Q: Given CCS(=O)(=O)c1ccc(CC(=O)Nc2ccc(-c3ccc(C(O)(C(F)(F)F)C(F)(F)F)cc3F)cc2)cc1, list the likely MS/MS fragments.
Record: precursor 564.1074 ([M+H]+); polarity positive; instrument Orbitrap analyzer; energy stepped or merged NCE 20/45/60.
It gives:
91.054	397	C7H7+
107.049	589
139.021	910	C7H7OS+
187.079	999
